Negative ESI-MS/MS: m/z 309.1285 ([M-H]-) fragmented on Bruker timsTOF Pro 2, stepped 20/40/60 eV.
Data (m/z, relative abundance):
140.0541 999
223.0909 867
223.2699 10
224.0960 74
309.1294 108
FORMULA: C15H22N2O3S
FRAGMENTS: 223.0909 C11H15N2OS-; 140.0541 C7H10NS-
SMILES: CC(CN(C(=O)c1cnc(C(C)(C)C)s1)C1CC1)C(=O)O
NAME: 3-[1-(2-tert-butyl-1,3-thiazol-5-yl)-N-cyclopropylformamido]-2-methylpropanoic acid
